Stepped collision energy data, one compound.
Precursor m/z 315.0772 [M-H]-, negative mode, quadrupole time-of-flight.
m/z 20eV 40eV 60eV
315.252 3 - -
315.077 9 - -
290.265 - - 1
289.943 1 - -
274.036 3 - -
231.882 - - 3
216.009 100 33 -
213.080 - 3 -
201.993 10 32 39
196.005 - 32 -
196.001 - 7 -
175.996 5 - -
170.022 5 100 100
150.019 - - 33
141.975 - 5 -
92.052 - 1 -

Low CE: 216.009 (C9H5F3NS-) most intense. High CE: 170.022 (C8H3F3N-) most intense.
Major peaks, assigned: 216.009 C9H5F3NS-; 201.993 C8H3F3NS-; 170.022 C8H3F3N-. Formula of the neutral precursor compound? C14H15F3N2OS. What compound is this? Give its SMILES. CC(C)(C)NC(=O)CSc1ccc(C#N)c(C(F)(F)F)c1.
